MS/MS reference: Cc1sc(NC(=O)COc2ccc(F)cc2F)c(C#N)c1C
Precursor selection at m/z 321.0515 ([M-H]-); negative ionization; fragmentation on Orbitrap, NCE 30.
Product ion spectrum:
m/z: 124.022 rel_int: 3, m/z: 129.015 rel_int: 87, m/z: 136.022 rel_int: 2, m/z: 139.019 rel_int: 7, m/z: 150.025 rel_int: 6, m/z: 151.033 rel_int: 2,
m/z: 152.017 rel_int: 4, m/z: 166.030 rel_int: 23, m/z: 175.033 rel_int: 4, m/z: 223.067 rel_int: 2, m/z: 245.054 rel_int: 13, m/z: 263.045 rel_int: 10,
m/z: 273.049 rel_int: 100, m/z: 301.044 rel_int: 11, m/z: 321.050 rel_int: 16
